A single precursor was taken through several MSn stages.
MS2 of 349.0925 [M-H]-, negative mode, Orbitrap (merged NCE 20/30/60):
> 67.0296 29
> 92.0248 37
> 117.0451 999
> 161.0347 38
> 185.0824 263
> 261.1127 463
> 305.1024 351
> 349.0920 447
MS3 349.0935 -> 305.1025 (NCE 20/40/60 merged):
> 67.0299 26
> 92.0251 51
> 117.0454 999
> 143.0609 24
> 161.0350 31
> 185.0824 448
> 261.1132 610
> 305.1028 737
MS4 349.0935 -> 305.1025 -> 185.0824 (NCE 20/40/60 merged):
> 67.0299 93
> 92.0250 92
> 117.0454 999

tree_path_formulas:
C18H13N4O4- -(CO2)-> C17H13N4O2- -(C7H4O2)-> C10H9N4-
1. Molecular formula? C18H14N4O4
2. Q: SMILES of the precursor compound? O=C(O)c1ccc(Nc2ccnc(Nc3cccc(C(=O)O)c3)n2)cc1
